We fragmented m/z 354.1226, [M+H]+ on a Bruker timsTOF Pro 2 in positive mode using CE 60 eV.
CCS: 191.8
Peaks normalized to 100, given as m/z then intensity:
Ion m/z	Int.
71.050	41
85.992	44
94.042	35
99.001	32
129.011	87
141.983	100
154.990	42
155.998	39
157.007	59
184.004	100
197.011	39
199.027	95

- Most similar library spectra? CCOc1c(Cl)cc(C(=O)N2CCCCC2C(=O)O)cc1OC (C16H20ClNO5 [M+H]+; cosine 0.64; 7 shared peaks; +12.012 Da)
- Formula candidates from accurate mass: C16H20ClN3O4 (+3.1 ppm), C11H21Cl2N7O2 (+5.5 ppm), C17H18F3N3S (-5.7 ppm), C12H24N3O5PS (-6.0 ppm), C7H19ClF3N9S (+8.1 ppm); 81 CHNOPSFCl formulas within 10 ppm
- What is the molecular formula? C16H20ClN3O4
- Give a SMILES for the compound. CCOc1c(Cl)cc(-c2noc(C3OCCC3CN)n2)cc1OC
